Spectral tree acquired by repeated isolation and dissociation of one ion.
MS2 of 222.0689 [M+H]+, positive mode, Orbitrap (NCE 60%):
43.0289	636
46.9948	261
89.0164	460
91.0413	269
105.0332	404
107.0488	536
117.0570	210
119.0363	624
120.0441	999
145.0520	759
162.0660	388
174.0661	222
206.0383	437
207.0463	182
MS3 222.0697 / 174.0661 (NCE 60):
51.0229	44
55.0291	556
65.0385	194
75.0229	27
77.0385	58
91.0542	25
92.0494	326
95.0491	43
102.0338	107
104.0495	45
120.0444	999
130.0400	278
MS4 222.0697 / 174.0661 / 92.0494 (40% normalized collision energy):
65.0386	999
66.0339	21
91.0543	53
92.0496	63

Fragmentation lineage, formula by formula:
C10H12N3OS+, minus CH4S gives C9H8N3O+
FORMULA	C10H11N3OS
SMILES	COc1ccccc1-c1nc(SC)n[nH]1
